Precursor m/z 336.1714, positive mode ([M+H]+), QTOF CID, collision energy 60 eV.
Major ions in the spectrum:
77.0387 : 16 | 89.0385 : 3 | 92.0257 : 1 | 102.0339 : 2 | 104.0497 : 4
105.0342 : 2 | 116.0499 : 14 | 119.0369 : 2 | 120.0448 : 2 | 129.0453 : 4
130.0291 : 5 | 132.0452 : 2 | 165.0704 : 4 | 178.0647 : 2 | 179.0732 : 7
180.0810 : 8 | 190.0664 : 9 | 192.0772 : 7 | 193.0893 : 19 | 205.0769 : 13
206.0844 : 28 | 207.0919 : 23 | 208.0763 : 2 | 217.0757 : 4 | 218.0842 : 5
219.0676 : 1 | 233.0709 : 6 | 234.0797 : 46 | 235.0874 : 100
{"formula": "C20H21N3O2", "precursor_ion": "C20H22N3O2+", "fragments": "235.0874 C15H11N2O+; 234.0797 C15H10N2O+; 206.0844 C14H10N2+", "groups": "amide; alcohol; aniline nitrogen; nitrile; benzene ring; pyrrolidine", "smiles": "N#Cc1ccccc1CNc1ccccc1C(=O)N1CCCC1CO"}
